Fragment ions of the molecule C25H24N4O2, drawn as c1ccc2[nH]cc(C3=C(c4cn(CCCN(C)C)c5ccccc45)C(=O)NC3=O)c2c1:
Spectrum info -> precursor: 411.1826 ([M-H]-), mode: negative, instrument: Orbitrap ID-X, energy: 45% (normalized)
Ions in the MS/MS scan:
'41.998' '0.03' <CNO->, '116.050' '0.18' <C8H6N->, '165.045' '0.03' <C11H5N2->, '209.035' '0.04' <C12H5N2O2->, '254.084' '0.04' <C18H10N2->, '324.076' '0.30' <C20H10N3O2->, '325.084' '1.00' <C20H11N3O2->, '326.091' '0.02' <C20H12N3O2->, '338.092' '0.04' <C21H12N3O2->, '411.181' '0.45' <C25H23N4O2->
